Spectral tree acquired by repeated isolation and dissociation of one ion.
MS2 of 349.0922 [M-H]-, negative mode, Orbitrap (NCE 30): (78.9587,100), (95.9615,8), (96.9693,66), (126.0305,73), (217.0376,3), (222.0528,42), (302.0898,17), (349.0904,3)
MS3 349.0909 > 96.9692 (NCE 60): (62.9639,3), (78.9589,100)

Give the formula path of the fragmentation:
C11H18N4O7P- -(C11H16N4O3)-> H2O4P-
- Predicted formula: C11H19N4O7P
- Connectivity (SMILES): Cc1ncc([N+](=O)[O-])n1CC(CN1CCOCC1)OP(=O)(O)O
- So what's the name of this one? Dextrorotation nimorazole phosphate ester
